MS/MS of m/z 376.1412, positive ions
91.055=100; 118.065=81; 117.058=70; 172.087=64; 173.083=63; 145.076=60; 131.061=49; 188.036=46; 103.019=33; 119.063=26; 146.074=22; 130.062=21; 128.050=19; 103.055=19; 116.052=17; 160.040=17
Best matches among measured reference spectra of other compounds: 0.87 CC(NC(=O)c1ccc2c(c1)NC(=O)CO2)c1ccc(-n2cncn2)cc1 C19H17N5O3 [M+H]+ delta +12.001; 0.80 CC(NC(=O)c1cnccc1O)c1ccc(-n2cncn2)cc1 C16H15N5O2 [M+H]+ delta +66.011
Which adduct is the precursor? [M+H]+
What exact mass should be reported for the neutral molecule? 375.1331
What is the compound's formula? C20H17N5O3
Which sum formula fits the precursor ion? C20H18N5O3+
Indicative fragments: 91.055 = benzyl/tropylium
Deduced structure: c1cc(C(C)NC(=O)c2ccc3c(c2)C(=O)N(C)C3=O)ccc1-n1cncn1
MS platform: Bruker timsTOF Pro 2
CE: 60 eV
Collision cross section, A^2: 200.8
